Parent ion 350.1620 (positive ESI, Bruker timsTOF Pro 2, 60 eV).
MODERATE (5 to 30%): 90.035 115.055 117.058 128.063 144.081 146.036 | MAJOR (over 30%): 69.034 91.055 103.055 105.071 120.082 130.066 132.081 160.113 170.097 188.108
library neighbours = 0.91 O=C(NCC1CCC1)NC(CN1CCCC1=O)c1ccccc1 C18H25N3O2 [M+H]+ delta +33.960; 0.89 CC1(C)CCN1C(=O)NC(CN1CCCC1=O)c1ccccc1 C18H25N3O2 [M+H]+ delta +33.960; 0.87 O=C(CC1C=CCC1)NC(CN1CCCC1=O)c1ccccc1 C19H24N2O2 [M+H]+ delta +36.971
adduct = [M+H]+
formula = C19H19N5O2
fragments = 170.097 C12H12N+; 120.082 C8H10N+; 105.071 C8H9+; 103.055 C8H7+; 91.055 C7H7+
groups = amide, lactam, benzene ring
smiles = O=C(NC(CN1CCCC1=O)c1ccccc1)c1cccc2nn[nH]c12
name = N-[2-(2-oxopyrrolidin-1-yl)-1-phenylethyl]-1H-1,2,3-benzotriazole-7-carboxamide
